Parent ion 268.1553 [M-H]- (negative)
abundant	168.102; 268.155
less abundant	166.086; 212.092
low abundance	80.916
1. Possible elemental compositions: C12H25F2NOS (+0.3 ppm), C14H23NO4 (-0.5 ppm), C8H24N5O3P (+3.3 ppm), C15H24FNS (+4.6 ppm), C11H24FNO5 (-4.7 ppm); 7 CHNOPSFCl formulas within 5 ppm
2. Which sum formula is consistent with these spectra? C14H23NO4
3. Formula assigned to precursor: C14H22NO4-
4. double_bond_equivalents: 4
5. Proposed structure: O=C(O)C1CC2(CCN(C(=O)OC(C)(C)C)CC2)C1
6. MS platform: Orbitrap ID-X
7. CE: stepped or merged NCE 20/45/60
